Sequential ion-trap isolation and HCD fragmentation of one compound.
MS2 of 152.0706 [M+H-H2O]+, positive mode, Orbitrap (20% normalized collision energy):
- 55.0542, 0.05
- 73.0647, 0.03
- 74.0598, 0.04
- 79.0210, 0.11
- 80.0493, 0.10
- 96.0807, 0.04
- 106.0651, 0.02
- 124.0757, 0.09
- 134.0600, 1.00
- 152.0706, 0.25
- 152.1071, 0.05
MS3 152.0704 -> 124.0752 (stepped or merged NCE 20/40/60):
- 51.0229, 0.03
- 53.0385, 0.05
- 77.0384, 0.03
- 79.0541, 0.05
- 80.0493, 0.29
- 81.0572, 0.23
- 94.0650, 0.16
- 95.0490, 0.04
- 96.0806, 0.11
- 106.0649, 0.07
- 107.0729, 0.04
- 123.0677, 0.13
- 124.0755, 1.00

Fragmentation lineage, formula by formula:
C8H10NO2+ -(CO)-> C7H10NO+
Assigned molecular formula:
C8H11NO3
NP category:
Alkaloids / Nicotinic acid alkaloids / Pyridine alkaloids
SMILES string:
Cc1ncc(CO)c(CO)c1O
Which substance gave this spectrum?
pyridoxine
Reported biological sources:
Homo sapiens, Escherichia coli
